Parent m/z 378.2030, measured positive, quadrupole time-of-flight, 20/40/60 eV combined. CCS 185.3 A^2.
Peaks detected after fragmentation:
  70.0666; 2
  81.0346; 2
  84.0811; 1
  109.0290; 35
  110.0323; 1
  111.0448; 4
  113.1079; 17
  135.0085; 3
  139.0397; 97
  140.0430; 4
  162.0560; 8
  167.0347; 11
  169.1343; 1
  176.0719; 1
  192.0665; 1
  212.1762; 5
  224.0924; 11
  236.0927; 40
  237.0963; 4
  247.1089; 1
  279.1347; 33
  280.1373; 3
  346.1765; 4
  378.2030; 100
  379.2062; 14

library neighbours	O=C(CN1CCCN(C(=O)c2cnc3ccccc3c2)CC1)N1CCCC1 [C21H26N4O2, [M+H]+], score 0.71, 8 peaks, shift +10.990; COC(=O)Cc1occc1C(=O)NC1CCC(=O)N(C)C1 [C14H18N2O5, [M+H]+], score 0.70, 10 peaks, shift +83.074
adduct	[M+H]+
neutral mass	377.1951
formula	C19H27N3O5
name	methyl 2-(3-{4-[2-oxo-2-(pyrrolidin-1-yl)ethyl]-1,4-diazepane-1-carbonyl}furan-2-yl)acetate
smiles	COC(=O)Cc1occc1C(=O)N1CCCN(CC(=O)N2CCCC2)CC1
